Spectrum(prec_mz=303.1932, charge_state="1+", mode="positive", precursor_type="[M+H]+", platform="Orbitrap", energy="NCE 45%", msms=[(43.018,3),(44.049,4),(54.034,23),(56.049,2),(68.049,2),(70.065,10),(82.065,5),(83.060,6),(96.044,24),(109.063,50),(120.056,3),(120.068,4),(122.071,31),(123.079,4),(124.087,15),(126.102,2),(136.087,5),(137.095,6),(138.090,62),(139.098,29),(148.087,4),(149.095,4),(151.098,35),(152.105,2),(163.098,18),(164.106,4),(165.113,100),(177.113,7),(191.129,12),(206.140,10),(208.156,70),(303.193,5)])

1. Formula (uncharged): C15H22N6O
2. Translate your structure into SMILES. Cc1oncc1CN1CCN(c2ccc(N(C)C)nn2)CC1
